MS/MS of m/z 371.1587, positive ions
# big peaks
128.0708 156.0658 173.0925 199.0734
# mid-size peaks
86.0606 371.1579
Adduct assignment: [M+H]+
Identify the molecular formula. C18H21F3N2O3
Can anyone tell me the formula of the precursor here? C18H22F3N2O3+
Substructures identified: amide, alcohol, benzene ring, pyrrolidine, trifluoromethyl
Compound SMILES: c1(C(F)(F)F)cccc(C2(NC(=O)C3CC(O)CN3C(C)=O)CCC2)c1
MS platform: Bruker timsTOF Pro 2
Energy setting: 20 eV
